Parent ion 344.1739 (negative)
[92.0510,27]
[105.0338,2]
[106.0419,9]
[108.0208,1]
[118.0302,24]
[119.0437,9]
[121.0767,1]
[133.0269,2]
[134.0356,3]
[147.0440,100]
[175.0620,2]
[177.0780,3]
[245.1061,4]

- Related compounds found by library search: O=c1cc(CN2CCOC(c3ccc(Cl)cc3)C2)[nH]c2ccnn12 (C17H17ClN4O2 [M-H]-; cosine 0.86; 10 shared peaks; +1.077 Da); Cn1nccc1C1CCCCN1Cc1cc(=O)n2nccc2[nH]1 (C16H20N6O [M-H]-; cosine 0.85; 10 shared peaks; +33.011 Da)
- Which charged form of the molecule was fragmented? [M-H]-
- Deduce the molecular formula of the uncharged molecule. C17H23N5O3
- Major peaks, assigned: 245.1061 C12H13N4O2-; 177.0780 C8H9N4O-; 106.0419 C5H4N3-; 92.0510 C6H6N-
- Structure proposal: c1(CN2CCCC(O)(C(=O)N3CCCC3)C2)cc(=O)n2nccc2[nH]1
- Instrument: Bruker timsTOF Pro 2
- Collision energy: 60 eV
- Collision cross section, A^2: 180.3
